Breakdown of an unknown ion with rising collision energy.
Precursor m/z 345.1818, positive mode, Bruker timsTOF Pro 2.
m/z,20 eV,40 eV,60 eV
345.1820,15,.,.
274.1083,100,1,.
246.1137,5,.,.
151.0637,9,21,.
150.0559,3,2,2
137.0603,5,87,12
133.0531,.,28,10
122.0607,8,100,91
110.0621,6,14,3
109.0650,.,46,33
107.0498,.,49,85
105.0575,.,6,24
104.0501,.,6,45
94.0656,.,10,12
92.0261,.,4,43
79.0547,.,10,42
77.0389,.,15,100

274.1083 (C15H16NO4+) dominates at low energy and 77.0389 (C6H5+) at high energy.
Precursor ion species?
[M+H]+
Assign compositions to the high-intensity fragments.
274.1083 C15H16NO4+; 151.0637 C8H9NO2+; 137.0603 C8H9O2+; 133.0531 C8H7NO+; 122.0607 C7H8NO+; 110.0621 C6H8NO+; 109.0650 C7H9O+; 107.0498 C7H7O+
So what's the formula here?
C19H24N2O4
Report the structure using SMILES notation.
COc1ccc(OCC(=O)NCC(c2ccco2)N2CCCC2)cc1
